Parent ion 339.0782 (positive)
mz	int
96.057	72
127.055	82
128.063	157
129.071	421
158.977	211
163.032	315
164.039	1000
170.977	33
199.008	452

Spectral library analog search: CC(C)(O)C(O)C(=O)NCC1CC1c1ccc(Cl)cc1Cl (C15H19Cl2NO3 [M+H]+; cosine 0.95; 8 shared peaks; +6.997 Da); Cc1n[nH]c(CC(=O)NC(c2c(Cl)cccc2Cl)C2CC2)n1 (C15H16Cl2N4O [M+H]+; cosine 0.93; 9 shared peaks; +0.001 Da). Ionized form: [M+H]+. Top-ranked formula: C15H16Cl2N4O. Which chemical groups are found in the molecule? amide, benzene ring, aryl chloride. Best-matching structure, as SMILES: CC(NC(=O)C1(c2c(Cl)cccc2Cl)CCC1)c1nc[nH]n1. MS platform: Bruker timsTOF Pro 2. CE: 40 eV. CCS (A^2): 172.7.
